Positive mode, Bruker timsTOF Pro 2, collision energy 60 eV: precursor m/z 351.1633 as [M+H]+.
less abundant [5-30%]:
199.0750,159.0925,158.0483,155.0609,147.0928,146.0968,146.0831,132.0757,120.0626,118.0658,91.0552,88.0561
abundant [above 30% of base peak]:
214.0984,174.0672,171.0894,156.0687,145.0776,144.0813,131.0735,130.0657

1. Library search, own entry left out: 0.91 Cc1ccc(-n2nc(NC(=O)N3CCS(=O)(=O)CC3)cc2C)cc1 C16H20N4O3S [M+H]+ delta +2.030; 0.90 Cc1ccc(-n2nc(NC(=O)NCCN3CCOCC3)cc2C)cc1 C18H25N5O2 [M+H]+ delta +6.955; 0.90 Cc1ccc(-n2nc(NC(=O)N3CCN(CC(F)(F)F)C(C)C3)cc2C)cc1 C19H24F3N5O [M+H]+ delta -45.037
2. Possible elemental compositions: C17H20F2N4O2 (+1.7 ppm), C16H25ClF2N2O2 (-3.5 ppm), C14H26F4O3S (+6.1 ppm), C14H24F2N4O2S (-7.9 ppm); 62 CHNOPSFCl formulas within 10 ppm
3. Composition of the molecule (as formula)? C17H20F2N4O2
4. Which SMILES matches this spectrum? c1cc(C)ccc1-n1nc(NC(=O)N2CCOCC(F)(F)C2)cc1C
